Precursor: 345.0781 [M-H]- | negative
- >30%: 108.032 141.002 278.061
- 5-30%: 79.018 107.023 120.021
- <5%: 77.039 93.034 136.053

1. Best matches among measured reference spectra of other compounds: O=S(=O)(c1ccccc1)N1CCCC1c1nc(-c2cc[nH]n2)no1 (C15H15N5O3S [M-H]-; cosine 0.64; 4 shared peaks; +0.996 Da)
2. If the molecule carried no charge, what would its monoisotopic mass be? 346.0848
3. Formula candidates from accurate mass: C14H14N6O3S (+1.6 ppm), C19H16F2O2S (+4.2 ppm), C11H20FO9P (+7.2 ppm), C11H24ClN2O4PS (-8.4 ppm), C10H16F2N2O9 (+8.6 ppm); 109 CHNOPSFCl formulas within 10 ppm
4. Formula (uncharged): C14H14N6O3S
5. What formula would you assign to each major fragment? 278.061 C12H12N3O3S-, 141.002 C6H5O2S-, 108.032 C3H2N5-
6. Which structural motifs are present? sulfonamide, benzene ring, pyrrolidine
7. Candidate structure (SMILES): O=S(=O)(c1ccccc1)N1CCCC1c1nc(-c2c[nH]nn2)no1
8. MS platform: Bruker timsTOF Pro 2
9. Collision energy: 40 eV
10. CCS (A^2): 173.3
